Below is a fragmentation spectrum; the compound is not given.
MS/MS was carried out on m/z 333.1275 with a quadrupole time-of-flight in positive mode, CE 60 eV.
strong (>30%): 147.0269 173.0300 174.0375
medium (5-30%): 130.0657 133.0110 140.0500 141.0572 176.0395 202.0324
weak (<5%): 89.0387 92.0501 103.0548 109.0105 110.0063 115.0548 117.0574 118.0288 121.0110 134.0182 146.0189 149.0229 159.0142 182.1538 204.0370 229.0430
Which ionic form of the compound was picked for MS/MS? [M+H]+. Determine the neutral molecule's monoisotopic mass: 332.1195. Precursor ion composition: C17H21N2O3S+. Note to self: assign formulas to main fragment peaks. 202.0324 C11H8NOS+; 174.0375 C10H8NS+; 173.0300 C10H7NS+; 159.0142 C9H5NS+. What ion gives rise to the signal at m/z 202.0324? C11H8NOS+. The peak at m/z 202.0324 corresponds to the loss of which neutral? C6H13NO2. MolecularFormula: C17H20N2O3S. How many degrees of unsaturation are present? 9. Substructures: amide, alcohol, pyridine, thiophene. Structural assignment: C(=O)(NCC1(O)CCOC1C)c1ccc(-c2cccs2)nc1C.
